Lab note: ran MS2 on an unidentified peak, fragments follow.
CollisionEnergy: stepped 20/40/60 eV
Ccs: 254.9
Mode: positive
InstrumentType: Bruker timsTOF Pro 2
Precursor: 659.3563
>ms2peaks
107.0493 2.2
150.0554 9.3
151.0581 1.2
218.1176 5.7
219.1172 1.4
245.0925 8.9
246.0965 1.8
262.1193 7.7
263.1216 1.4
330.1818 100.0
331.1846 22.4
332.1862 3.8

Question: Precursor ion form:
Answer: [2M+H]+
Question: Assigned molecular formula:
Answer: C18H23N3O3
Question: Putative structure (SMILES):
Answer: CC(C)c1noc(COc2ccc(C(=O)NC3CCCC3)cc2)n1
Question: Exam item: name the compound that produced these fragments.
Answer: N-cyclopentyl-4-{[3-(propan-2-yl)-1,2,4-oxadiazol-5-yl]methoxy}benzamide
